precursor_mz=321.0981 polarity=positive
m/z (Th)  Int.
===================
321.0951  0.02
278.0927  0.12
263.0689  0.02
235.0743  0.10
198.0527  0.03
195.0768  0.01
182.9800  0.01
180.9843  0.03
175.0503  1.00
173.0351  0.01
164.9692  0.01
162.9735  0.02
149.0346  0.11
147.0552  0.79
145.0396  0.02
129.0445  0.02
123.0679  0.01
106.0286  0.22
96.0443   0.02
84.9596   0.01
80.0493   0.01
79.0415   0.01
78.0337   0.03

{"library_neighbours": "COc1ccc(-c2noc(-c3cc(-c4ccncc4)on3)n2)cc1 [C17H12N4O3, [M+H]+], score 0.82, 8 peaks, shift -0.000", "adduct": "[M+H]+", "neutral_mass": "320.0909", "formula": "C17H12N4O3", "fragments": "175.0503 C9H7N2O2+; 147.0552 C8H7N2O+; 78.0337 C5H4N+", "smiles": "COc1ccc(-c2noc(-c3cc(-c4cccnc4)on3)n2)cc1", "instrument": "Orbitrap ID-X", "collision_energy": "NCE 30%"}
